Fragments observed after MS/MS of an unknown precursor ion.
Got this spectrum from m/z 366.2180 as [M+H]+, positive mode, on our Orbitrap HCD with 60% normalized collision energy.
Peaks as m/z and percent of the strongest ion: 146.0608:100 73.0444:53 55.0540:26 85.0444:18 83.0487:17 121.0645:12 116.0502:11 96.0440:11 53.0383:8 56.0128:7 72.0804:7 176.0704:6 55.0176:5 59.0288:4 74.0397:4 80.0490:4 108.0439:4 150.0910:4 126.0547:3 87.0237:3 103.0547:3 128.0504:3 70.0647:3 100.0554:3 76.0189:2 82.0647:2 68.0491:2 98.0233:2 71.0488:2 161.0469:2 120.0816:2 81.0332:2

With [M+H]+ as the ion type, we get M = 366.2180 - 1.0073 = 365.2107.
Elemental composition C19H28FN3O3 (-2.0 ppm, RDBE 7), picked from 17 formulas within 5 ppm.
Breaking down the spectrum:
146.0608 C6H9FNO2+, loss of C13H20N2O
121.0645 C8H9O+, loss of C11H20FN3O2
116.0502 C5H7FNO+, loss of C14H22N2O2
85.0444 C5H6F+, loss of C14H23N3O3
83.0487 C5H7O+, loss of C14H22FN3O2
73.0444 C4H6F+, loss of C15H23N3O3
55.0540 C4H7+, loss of C15H22FN3O3
Portions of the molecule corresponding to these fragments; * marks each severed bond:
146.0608 *C(=O)N1CCC(F)(CO)C1
121.0645 *C(*)c1ccccc1OC
116.0502 *N1CCC(F)(CO)C1
55.0540 *CCCC*
Our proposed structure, COc1ccccc1C(CNC(=O)N1CCC(F)(CO)C1)N1CCCC1, matches the formula C19H28FN3O3.
